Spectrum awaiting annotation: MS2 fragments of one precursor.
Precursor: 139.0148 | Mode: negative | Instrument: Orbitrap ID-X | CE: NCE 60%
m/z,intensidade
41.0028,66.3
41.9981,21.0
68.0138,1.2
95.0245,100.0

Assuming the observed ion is [M-H]-, M is 139.0148 + 1.0073 = 140.0221 Da.
A 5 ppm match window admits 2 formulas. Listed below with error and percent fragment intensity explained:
C3H6F2N2S +0.7 ppm, 0%
C5H4N2O3 -0.8 ppm, 100%
m/z 95.0245: C4H3N2O- (C5H4N2O3); unassigned (C3H6F2N2S).
On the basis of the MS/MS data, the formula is C5H4N2O3 (-0.8 ppm; 5 rings and double bonds).
Fragment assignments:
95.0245 C4H3N2O-, loss of carbon dioxide (CO2)
41.9981 CNO-, loss of C4H3NO2; cyanate
Identified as O=C(O)c1cnc[nH]c1=O (molecular formula C5H4N2O3).
